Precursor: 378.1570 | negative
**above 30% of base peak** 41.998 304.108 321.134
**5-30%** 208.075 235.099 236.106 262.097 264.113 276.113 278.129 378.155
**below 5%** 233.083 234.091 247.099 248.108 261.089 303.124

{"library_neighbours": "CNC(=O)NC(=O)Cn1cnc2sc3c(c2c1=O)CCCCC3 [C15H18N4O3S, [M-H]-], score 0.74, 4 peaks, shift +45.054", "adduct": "[M-H]-", "formula": "C20H21N5O3", "fragments": "304.108 C18H14N3O2-, 303.124 C18H15N4O-, 278.129 C17H16N3O-, 235.099 C14H11N4-, 41.998 CNO-", "smiles": "CNC(=O)NC(=O)Cn1c2c(c(=O)n3nc(-c4cccc(C)c4)cc13)CCC2", "instrument": "Orbitrap ID-X", "collision_energy": "NCE 20/30/60 merged"}
